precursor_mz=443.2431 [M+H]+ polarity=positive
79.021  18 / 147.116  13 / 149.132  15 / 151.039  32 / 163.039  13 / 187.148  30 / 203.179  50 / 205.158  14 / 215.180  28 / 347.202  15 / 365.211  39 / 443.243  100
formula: C26H34O6
precursor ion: C26H35O6+
fragments: 365.211 C24H29O3+; 215.180 C16H23+; 205.158 C14H21O+; 203.179 C15H23+; 187.148 C14H19+; 151.039 C8H7O3+; 149.132 C11H17+; 147.116 C11H15+
class: Steroids and steroid derivatives / Steroid lactones
np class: Terpenoids > Steroids
smiles: CC(=O)OC1C(c2ccc(=O)oc2)C2(C)CCC3C(CCC4CC(O)CCC43C)C23OC13
name: Cinobufagin
main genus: Bufo
instrument: Orbitrap ID-X
collision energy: NCE 20
